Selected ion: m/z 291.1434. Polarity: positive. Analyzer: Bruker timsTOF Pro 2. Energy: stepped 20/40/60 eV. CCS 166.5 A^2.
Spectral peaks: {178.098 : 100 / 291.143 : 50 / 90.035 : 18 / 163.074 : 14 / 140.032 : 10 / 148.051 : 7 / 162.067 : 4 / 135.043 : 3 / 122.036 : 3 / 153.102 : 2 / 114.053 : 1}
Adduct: [M+H]+
Formula: C12H17F3N4O
Rdbe: 5
Smiles: CN(CC(F)(F)F)C(=O)Nc1ccc(C(C)(C)C)nn1
